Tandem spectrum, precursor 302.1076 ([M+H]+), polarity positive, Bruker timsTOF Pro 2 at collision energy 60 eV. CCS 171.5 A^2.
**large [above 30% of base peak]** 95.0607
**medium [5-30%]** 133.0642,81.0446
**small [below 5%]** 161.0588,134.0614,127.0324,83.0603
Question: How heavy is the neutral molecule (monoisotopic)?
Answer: 301.0997
Question: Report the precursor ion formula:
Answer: C14H16N5OS+
Question: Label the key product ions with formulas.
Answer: 95.0607 C5H7N2+; 81.0446 C4H5N2+
Question: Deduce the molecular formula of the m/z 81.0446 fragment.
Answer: C4H5N2+
Question: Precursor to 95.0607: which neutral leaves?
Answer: C9H9N3OS
Question: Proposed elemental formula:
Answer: C14H15N5OS
Question: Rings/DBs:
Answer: 10
Question: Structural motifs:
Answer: methoxy, thioether, benzene ring, imidazole
Question: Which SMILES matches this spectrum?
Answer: COc1ccc(-c2nnc(SCc3nccn3C)[nH]2)cc1
